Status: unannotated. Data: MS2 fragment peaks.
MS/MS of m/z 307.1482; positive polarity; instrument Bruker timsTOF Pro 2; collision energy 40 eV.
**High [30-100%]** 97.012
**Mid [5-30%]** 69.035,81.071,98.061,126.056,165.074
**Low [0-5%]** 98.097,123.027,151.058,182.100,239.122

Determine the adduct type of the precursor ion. [M+H]+. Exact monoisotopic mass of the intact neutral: 306.1402. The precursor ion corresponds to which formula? C16H23N2O2S+. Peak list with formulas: 165.074 C10H13S+, 98.061 C5H8NO+, 97.012 C5H5S+, 81.071 C6H9+, 69.035 C4H5O+. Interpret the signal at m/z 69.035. C4H5O+. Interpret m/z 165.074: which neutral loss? C6H10N2O2. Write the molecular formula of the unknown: C16H22N2O2S. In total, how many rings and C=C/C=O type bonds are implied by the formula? 7. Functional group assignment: amide; thiophene. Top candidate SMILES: c1(C2(CNC(=O)CNC(=O)C3CC3)CCCC2)cccs1.
